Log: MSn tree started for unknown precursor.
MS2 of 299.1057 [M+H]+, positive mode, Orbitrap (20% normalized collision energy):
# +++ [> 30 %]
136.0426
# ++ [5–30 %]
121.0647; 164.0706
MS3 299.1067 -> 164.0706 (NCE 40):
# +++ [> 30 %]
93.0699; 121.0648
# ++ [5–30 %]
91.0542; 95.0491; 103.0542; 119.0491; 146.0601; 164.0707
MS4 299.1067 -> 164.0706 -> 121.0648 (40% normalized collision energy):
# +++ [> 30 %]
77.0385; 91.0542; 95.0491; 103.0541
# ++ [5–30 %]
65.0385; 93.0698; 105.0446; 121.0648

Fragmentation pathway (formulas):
C13H19N2O4S+ -(C4H9NO2S)-> C9H10NO2+ -(CHNO)-> C8H9O+
Molecular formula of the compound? C13H18N2O4S
What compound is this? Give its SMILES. O=C(NCCc1ccc(O)cc1)NC1CCS(=O)(=O)C1
